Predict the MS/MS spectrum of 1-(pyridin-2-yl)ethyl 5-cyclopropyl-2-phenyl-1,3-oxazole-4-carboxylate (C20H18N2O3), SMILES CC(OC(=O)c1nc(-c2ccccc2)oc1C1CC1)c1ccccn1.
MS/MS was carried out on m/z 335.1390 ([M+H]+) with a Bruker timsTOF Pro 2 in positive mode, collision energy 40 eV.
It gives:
78.034 / 9 "C5H4N+",
103.054 / 2,
104.050 / 2 "C7H6N+",
106.066 / 100 "C7H8N+",
184.076 / 28 "C12H10NO+",
212.071 / 5 "C13H10NO2+"
